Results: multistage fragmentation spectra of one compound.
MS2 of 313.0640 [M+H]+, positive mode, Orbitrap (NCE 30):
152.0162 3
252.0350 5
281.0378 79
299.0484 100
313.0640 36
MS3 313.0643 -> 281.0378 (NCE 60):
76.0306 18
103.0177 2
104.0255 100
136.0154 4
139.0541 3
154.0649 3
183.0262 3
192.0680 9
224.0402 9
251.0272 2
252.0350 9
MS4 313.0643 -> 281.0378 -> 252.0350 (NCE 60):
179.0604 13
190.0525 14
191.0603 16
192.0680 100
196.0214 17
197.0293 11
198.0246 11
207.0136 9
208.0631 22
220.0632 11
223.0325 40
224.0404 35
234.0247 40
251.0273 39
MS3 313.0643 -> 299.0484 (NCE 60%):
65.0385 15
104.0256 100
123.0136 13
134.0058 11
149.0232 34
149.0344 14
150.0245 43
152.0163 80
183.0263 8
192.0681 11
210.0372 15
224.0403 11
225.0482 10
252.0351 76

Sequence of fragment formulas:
C16H13N2O3S+ -(CH4O)-> C15H9N2O2S+ -(CHO)-> C14H8N2OS+
C16H13N2O3S+ -(CH2)-> C15H11N2O3S+
From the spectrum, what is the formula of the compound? C16H12N2O3S
Structure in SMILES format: COC(=O)c1ccc(C(=O)Nc2ccc3scnc3c2)cc1
